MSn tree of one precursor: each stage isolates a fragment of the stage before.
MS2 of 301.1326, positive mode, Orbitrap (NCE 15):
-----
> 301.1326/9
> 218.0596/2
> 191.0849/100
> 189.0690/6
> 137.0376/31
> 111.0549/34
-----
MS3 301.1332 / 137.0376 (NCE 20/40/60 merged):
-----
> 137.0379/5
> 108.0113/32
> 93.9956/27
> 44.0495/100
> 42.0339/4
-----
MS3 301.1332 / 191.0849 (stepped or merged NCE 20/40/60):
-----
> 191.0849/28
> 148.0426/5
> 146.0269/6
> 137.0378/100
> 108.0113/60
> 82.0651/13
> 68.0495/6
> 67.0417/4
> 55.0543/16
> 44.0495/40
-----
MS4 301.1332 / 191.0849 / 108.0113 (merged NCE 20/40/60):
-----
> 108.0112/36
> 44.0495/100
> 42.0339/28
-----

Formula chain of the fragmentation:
C12H21N4O3S+, minus C9H12N2O gives C3H9N2O2S+
C12H21N4O3S+, minus C5H6N2O gives C7H15N2O2S+, minus C5H9N gives C2H6NO2S+
- Ionization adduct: [M+H]+
- Empirical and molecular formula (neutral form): C12H20N4O3S
- Please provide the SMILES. N(C)(C)S(=O)(=O)N1CCC(Oc2ncc(C)cn2)CC1
